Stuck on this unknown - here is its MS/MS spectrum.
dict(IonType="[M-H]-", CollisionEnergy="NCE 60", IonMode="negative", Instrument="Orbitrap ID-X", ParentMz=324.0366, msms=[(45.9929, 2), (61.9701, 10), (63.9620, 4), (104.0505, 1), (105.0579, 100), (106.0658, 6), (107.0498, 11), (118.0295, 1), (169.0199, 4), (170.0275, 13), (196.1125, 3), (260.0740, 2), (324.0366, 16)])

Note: [M-H]- assumed; M = 324.0366 + 1.0073 = 325.0439 Da.
Note: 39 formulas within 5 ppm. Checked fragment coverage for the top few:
C14H15NO4S2 -1.1 ppm, 100%
C9H16ClN5O2S2 +1.5 ppm, 98%
C12H9F2N5O2S -1.9 ppm, 98%
Equal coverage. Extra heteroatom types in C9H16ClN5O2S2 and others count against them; C14H15NO4S2 stands (-1.1 ppm, RDBE 8).
Working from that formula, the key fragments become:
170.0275 C7H8NO2S-, loss of C7H6O2S
169.0199 C7H7NO2S-, loss of C7H7O2S
63.9620 O2S-, loss of C14H14NO2S
61.9701 NOS-, loss of C14H14O3S
Final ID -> Cc1ccc(S(=O)(=O)NS(=O)(=O)c2ccc(C)cc2)cc1 | C14H15NO4S2
